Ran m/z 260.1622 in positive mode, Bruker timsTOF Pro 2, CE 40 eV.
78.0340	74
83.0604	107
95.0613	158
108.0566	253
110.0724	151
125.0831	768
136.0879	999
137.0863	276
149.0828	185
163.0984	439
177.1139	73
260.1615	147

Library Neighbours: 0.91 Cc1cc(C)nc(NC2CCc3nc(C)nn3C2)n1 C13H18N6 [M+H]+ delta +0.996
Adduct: [M+H]+
Neutral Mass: 259.1545
Formula: C12H17N7
Smiles: Cc1cc(NC2CCc3nc(C)nn3C2)nc(N)n1
